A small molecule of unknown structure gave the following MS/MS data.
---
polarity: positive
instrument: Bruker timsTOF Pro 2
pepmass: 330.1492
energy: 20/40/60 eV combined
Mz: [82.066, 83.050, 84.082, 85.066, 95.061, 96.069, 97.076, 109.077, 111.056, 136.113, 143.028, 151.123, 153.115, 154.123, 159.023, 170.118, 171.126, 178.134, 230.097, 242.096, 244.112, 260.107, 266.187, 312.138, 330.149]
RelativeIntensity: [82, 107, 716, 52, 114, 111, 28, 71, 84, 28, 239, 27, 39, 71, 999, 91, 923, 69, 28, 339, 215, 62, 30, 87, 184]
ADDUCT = [M+H]+
NEUTRAL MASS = 329.1409
PRECURSOR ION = C14H24N3O4S+
FRAGMENTS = 242.096 C10H16N3O2S+, 171.126 C9H17NO2+, 84.082 C5H10N+
NEUTRAL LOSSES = C4H8O2 (C4H8O2) to 242.096
FORMULA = C14H23N3O4S
RDBE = 5
GROUPS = sulfonamide, morpholine, pyrazole
SMILES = Cc1c(S(=O)(=O)N2CC(C)(C)OC3(CCOC3)C2)cnn1C
NAME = 9-[(1,5-dimethyl-1H-pyrazol-4-yl)sulfonyl]-7,7-dimethyl-2,6-dioxa-9-azaspiro[4.5]decane
